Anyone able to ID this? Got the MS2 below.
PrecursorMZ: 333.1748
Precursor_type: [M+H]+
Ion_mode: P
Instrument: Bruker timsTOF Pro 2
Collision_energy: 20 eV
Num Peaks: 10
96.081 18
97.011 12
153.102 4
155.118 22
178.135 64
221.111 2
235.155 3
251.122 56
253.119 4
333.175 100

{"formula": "C17H24N4OS", "groups": "amide; tertiary amine; pyrrolidine; thiophene; pyrazole", "smiles": "Cc1cnn(CC2CCCN2CC(=O)N(C)Cc2cccs2)c1", "name": "N-methyl-2-{2-[(4-methyl-1H-pyrazol-1-yl)methyl]pyrrolidin-1-yl}-N-[(thiophen-2-yl)methyl]acetamide"}
